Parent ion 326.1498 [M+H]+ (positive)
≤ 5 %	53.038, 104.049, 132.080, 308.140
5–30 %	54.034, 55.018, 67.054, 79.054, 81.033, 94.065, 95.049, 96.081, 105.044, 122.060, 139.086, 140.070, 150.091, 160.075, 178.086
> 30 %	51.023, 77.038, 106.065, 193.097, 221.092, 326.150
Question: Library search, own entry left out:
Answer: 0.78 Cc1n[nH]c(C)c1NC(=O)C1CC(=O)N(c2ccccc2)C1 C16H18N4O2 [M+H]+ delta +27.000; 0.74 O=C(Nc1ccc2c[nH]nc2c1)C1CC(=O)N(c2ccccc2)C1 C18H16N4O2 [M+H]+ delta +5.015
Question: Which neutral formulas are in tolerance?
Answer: C16H21F2N3S (+0.3 ppm), C18H19N3O3 (-0.4 ppm), C11H16FN9O2 (+4.4 ppm); 18 CHNOPSFCl formulas within 5 ppm
Question: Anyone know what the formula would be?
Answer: C18H19N3O3
Question: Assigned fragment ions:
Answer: 221.092 C11H13N2O3+, 193.097 C10H13N2O2+, 106.065 C7H8N+, 77.038 C6H5+, 51.023 C4H3+
Question: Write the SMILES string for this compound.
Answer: O=C(Nc1onc2c1CCCC2)C1CC(=O)N(c2ccccc2)C1
Question: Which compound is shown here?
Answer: 5-oxo-1-phenyl-N-(4,5,6,7-tetrahydro-2,1-benzoxazol-3-yl)pyrrolidine-3-carboxamide
Question: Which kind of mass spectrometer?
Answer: Orbitrap ID-X, MSn scans merged into one pseudo-MS2
Question: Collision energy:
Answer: merged NCE 20/30/40/60
